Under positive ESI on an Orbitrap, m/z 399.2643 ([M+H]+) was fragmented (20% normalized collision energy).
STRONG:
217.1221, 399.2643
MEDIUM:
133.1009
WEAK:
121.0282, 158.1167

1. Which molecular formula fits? C24H34N2O3
2. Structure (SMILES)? C1CNCCC12CN(C(=O)c1ccc(OCC3CCCCC3)cc1)C1COCC12
